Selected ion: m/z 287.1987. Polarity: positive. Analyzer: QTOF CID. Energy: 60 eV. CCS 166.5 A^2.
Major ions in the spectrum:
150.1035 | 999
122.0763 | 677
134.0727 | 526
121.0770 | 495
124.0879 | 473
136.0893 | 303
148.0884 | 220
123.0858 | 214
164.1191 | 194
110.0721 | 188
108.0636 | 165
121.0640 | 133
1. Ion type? [M+H]+
2. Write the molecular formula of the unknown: C15H22N6
3. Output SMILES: CCc1nc(C)cc(N2CCC(c3nncn3C)CC2)n1
